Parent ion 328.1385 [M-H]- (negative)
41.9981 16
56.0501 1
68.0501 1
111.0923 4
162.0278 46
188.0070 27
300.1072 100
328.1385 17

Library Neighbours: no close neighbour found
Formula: C14H18F3N5O
Groups: tertiary amine; urea; piperazine; pyrimidine; trifluoromethyl
Smiles: C(F)(F)(F)c1cc(NC(=O)N2CCN(C3CCC3)CC2)ncn1
Instrument: Orbitrap ID-X
Collision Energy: NCE 45
